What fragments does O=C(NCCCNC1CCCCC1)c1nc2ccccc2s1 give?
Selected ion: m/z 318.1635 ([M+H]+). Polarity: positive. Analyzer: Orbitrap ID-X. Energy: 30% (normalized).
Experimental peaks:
219.0586;100,318.1632;28,191.0271;14,183.1491;11,136.0214;9,199.0864;7,101.0707;3,236.0851;3,155.1176;3.
